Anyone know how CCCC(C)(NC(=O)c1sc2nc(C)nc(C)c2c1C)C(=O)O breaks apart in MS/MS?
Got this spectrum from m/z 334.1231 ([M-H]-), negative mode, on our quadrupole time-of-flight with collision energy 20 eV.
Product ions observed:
177.0491 100 C9H9N2S-
188.0828 4
247.1277 9
290.1340 32 C15H20N3OS-
334.1236 92 C16H20N3O3S-
CCS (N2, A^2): 185.5
